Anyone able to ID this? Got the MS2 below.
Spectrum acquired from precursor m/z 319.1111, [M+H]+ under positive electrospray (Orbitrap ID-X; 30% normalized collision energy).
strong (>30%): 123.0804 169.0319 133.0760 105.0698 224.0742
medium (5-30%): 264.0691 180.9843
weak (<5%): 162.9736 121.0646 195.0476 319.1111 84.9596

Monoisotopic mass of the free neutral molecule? 318.1038. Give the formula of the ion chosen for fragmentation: C16H19N2O3S+. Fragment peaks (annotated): 169.0319 C8H9O2S+; 133.0760 C8H9N2+; 105.0698 C8H9+. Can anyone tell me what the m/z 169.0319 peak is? C8H9O2S+. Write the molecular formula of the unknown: C16H18N2O3S. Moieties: sulfonamide, benzene ring, pyridine. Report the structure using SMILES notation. Cc1ccc(C)c(S(=O)(=O)N2CC(Oc3ccncc3)C2)c1.
